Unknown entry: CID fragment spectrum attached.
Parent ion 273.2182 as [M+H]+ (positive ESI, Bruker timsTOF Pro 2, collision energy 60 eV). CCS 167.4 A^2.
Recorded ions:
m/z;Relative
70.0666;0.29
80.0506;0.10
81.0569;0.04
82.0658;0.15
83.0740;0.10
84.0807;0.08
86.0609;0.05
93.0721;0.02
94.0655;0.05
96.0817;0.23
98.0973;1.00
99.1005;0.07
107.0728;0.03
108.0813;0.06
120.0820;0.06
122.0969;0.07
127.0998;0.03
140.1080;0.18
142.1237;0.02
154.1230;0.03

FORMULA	C14H28N2O3
SMILES	CCOCC(O)CN1CCC(NC(=O)C(C)C)CC1
